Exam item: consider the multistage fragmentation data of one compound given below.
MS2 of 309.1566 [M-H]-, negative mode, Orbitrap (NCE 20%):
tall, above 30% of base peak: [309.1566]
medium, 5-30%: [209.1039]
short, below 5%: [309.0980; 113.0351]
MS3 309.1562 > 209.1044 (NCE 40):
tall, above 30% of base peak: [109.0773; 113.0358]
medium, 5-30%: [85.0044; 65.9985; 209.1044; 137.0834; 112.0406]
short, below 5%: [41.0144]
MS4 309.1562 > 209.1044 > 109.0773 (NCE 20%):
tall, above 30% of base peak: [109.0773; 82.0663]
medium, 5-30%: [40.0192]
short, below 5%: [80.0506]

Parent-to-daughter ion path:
C14H21N4O4- -(C5H8O2)-> C9H13N4O2-
Question: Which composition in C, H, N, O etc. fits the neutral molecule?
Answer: C14H22N4O4
Question: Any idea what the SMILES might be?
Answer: CCCOCC(=O)N1CCCC1c1n[nH]nc1C(=O)OCC
